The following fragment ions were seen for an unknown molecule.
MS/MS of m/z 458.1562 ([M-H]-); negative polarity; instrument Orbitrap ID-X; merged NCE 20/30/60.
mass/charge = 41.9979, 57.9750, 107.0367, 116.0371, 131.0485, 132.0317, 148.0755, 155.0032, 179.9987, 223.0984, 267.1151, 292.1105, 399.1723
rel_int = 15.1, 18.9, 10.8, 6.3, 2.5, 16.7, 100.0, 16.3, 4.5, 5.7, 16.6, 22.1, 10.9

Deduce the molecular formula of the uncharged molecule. C23H29N3O3S2. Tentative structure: CN(C1CCCCC1)S(=O)(=O)c1ccc(NC(=S)NC(=O)CCc2ccccc2)cc1. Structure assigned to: N-({4-[cyclohexyl(methyl)sulfamoyl]phenyl}carbamothioyl)-3-phenylpropanamide.
